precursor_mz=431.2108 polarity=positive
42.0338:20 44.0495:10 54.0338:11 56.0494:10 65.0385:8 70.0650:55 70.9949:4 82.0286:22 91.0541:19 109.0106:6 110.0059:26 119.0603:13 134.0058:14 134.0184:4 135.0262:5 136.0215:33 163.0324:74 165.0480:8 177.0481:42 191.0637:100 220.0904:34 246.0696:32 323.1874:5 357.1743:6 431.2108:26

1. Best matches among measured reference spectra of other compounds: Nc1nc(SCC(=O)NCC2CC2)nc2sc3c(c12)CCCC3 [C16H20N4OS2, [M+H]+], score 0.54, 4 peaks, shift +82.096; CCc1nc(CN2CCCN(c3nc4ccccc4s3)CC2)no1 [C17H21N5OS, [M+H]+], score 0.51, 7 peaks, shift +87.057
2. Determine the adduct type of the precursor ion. [M+H]+
3. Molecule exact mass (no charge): 430.2039
4. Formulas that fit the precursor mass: C22H30N4O3S (-0.8 ppm), C16H29F3N4O6 (-0.9 ppm), C19H28F2N4O5 (+1.7 ppm), C22H27FN4O4 (+4.4 ppm); 67 CHNOPSFCl formulas within 5 ppm
5. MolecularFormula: C22H30N4O3S
6. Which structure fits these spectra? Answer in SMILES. CCOC(=O)C1CCC(CNC(=O)N2CCCn3nc(-c4cccs4)cc3C2)CC1
7. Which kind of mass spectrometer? Orbitrap ID-X, MSn scans merged into one pseudo-MS2
8. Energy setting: merged NCE 20/30/40/45/60
